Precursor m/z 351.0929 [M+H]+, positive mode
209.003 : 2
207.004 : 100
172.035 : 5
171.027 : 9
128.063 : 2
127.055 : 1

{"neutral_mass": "350.0856", "candidate_formulas": "C17H19ClN2O2S (+0.1 ppm), C11H23FO7S2 (-3.7 ppm), C12H14ClF3N6O (-3.9 ppm); 117 CHNOPSFCl formulas within 10 ppm", "formula": "C17H19ClN2O2S", "fragments": "207.004 C11H8ClS+; 172.035 C11H8S+; 171.027 C11H7S+", "smiles": "CNC(=O)C1CN(Cc2ccc(-c3cccc(Cl)c3)s2)CCO1", "name": "4-{[5-(3-chlorophenyl)thiophen-2-yl]methyl}-N-methylmorpholine-2-carboxamide", "instrument": "Bruker timsTOF Pro 2", "collision_energy": "stepped 20/40/60 eV", "ccs": "186.1"}
